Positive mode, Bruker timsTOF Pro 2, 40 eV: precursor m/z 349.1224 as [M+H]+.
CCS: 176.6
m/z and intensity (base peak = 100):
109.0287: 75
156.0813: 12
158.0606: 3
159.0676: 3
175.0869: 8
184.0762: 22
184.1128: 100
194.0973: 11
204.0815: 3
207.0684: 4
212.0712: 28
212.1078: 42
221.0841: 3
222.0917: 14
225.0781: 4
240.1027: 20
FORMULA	C17H20N2O4S
SMILES	Cc1occc1C(=O)N1CCCc2ccc(S(=O)(=O)N(C)C)cc21
